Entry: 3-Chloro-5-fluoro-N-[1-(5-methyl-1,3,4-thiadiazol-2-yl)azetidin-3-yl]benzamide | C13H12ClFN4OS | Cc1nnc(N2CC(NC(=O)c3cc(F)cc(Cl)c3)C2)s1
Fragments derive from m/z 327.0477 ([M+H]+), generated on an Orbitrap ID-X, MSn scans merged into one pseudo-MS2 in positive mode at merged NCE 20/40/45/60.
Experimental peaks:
Tall, > 30 %	154.043 [C6H8N3S+]; 156.985 [C7H3ClFO+]; 327.048 [C13H13ClFN4OS+]
Medium, 5–30 %	54.034 [C3H4N+]; 74.015; 86.006; 95.060; 99.001; 108.984 [C6H2Cl+]; 113.017 [C4H5N2S+]; 116.028 [C3H6N3S+]; 128.027; 156.001 [C7H4ClFN+]; 156.996
Short, ≤ 5 %	69.045 [C3H5N2+]; 71.990; 134.052; 147.001; 182.017 [C9H6ClFN+]; 212.027 [C10H8ClFNO+]
